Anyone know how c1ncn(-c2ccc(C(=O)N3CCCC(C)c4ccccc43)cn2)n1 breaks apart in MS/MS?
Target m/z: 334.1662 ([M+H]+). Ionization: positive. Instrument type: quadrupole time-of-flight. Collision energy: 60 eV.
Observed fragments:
78.035[0.24] 91.030[0.15] 95.024[0.20] 106.029[0.16] 118.040[0.14] 118.066[0.19] 119.048[0.22] 120.056[0.10] 128.050[0.76] 130.066[0.13] 132.045[0.21] 132.082[0.12] 146.036[0.25] 146.061[0.36] 148.051[0.44] 152.050[0.60] 160.113[0.13] 179.061[1.00] 181.078[0.12] 197.072[0.15]
